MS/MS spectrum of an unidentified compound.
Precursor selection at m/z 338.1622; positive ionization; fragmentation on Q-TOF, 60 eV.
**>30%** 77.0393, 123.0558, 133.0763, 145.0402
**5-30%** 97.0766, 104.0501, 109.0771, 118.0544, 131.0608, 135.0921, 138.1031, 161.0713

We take [M+H]+, so the intact neutral weighs 338.1622 - 1.0073 = 337.1549 Da.
Of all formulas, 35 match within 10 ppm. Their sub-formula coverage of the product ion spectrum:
C15H20FN5O3 -0.3 ppm, 100%
C16H24N3O3P -1.8 ppm, 100%
C17H24ClN3O2 -2.3 ppm, 100%
C18H19N5O2 +3.1 ppm, 97%
C13H20ClN9 +5.6 ppm, 100%
No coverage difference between C18H19N5O2 and C13H20ClN9 was observed; formula = C18H19N5O2 (+3.1 ppm, RDBE 12).
Taking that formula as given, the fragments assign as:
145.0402 C8H5N2O+, loss of C10H15N3O
138.1031 C7H12N3+, loss of C11H8N2O2
133.0763 C8H9N2+, loss of C10H11N3O2
97.0766 C5H9N2+, loss of C13H11N3O2
77.0393 C6H5+, loss of C12H15N5O2; phenyl
Which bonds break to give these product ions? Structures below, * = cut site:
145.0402 *c1nc(-c2ccccc2)no1
138.1031 *C(c1cnn(C)c1C)N(*)C
97.0766 *c1cnn(C)c1C
77.0393 *c1ccccc1
The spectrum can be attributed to 5-(1,5-dimethyl-1H-pyrazol-4-yl)-1-methyl-4-(3-phenyl-1,2,4-oxadiazol-5-yl)pyrrolidin-2-one, C18H19N5O2, C1(c2nc(-c3ccccc3)no2)CC(=O)N(C)C1c1cnn(C)c1C.
